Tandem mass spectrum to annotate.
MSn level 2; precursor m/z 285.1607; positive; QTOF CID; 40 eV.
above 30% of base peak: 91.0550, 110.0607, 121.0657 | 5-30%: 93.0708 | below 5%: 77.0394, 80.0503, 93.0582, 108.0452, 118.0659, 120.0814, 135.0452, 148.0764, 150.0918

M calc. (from [M+H]+): 285.1607 - 1.0073 = 284.1534 Da
22 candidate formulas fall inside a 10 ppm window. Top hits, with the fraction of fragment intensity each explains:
C14H21FN2O3 -0.7 ppm, 100%
C17H20N2O2 +3.3 ppm, 100%
C12H21ClN6 +6.3 ppm, 79%
C14H24N2O2S -8.5 ppm, 100%
C10H17FN8O +8.8 ppm, 99%
Coverage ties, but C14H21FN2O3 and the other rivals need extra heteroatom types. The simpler C17H20N2O2 is right (+3.3 ppm; RDBE 9).
Formulas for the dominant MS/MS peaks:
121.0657 C8H9O+, loss of C9H12N2O
110.0607 C6H8NO+, loss of C11H13NO
93.0708 C7H9+, loss of C10H12N2O2
93.0582 C6H7N+, loss of C11H14NO2
91.0550 C7H7+, loss of C10H14N2O2; benzyl/tropylium
Formula C17H20N2O2 - structure COc1ccccc1CNC1CCOC1c1cccnc1.
A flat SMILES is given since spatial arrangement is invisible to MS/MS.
